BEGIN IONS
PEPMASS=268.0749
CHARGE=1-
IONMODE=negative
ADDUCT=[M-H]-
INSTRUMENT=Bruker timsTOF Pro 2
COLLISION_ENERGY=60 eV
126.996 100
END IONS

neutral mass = 269.0819
formula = C13H16ClNO3
fragments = 126.996 C6H4ClO-
smiles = O=C(O)C1CCCN1CCOc1ccc(Cl)cc1
